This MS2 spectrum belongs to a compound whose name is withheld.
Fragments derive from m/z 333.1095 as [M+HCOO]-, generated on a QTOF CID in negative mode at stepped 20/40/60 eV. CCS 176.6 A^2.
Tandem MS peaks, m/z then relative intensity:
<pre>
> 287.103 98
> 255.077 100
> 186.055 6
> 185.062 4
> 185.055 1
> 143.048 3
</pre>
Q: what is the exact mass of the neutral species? 288.1110
Ion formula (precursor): C16H17N2O6-
Annotate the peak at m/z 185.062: C12H9O2-
Elemental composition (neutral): C15H16N2O4
Calc. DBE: 9
Write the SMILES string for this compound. C(OC)C(NC(=O)c1cccc(-c2ccoc2)c1)C(N)=O
